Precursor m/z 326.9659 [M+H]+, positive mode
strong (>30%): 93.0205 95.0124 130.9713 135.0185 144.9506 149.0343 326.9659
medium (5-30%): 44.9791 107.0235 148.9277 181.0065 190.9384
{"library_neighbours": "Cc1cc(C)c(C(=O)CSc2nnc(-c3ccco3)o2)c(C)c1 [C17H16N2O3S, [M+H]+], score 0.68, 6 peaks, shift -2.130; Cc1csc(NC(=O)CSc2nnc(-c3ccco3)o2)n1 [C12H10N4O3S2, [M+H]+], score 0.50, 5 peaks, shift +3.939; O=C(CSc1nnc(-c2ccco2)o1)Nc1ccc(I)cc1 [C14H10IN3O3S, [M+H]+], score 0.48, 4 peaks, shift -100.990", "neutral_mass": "325.9587", "formula": "C12H7ClN2O3S2", "smiles": "O=C(CSc1nnc(-c2ccco2)o1)c1ccc(Cl)s1", "name": "1-(5-chloro-2-thienyl)-2-{[5-(2-furyl)-1,3,4-oxadiazol-2-yl]sulfanyl}ethanone", "instrument": "Orbitrap ID-X", "collision_energy": "merged NCE 20/30/60"}
